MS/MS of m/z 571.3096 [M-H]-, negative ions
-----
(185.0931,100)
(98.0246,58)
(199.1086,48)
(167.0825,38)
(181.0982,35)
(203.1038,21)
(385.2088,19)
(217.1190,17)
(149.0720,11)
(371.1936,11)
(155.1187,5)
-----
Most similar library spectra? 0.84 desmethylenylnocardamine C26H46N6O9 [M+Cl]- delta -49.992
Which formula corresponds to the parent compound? C25H44N6O9
Which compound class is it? Phenylpropanoids and polyketides / Macrolactams
NP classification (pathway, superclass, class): Amino acids and Peptides; Oligopeptides
What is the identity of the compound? Desferrioxamine X1
Enter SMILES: C1CCNC(=O)CCC(=O)N(O)CCCCNC(=O)CCC(=O)N(O)CCCCCNC(=O)CCC(=O)N(O)C1
Instrument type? Orbitrap ID-X
Which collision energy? NCE 30
